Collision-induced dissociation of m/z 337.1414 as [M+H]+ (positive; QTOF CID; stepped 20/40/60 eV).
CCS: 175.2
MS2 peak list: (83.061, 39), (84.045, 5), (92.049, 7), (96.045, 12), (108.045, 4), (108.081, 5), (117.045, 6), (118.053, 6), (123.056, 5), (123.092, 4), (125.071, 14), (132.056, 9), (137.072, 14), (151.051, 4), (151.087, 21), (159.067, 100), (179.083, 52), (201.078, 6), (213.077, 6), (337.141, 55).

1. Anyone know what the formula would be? C17H16N6O2
2. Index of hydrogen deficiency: 13
3. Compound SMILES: c1ccc2c(-c3noc(CCCc4nc(C5CC5)no4)n3)n[nH]c2c1
